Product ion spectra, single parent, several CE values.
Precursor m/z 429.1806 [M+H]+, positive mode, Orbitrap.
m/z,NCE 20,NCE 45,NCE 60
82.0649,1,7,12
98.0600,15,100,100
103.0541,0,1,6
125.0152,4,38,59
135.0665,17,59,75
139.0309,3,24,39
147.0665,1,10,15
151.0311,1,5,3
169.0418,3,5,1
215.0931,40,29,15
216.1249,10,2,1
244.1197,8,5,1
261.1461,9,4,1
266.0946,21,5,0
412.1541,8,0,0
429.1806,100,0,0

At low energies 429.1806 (C21H26ClN6O2+) dominates the spectrum; 98.0600 (C5H8NO+) does so at high energies.
Determine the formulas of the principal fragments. 266.0946 C14H17ClNO2+, 215.0931 C11H11N4O+, 147.0665 C7H7N4+, 139.0309 C8H8Cl+, 135.0665 C6H7N4+, 125.0152 C7H6Cl+, 98.0600 C5H8NO+, 82.0649 C5H8N+. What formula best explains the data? C21H25ClN6O2. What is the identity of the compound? capivasertib. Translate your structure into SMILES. NC1(C(=O)NC(CCO)c2ccc(Cl)cc2)CCN(c2ncnc3[nH]ccc23)CC1.
